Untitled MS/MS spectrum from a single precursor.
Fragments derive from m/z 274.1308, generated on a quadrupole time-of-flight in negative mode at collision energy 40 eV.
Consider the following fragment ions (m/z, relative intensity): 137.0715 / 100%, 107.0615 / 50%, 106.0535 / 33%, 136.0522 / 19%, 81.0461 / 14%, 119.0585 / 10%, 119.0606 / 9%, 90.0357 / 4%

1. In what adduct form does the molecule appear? [M-H]-
2. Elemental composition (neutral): C13H17N5O2
3. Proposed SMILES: Cc1[nH]ncc1C(=O)NCC1CCOC1c1cn[nH]c1
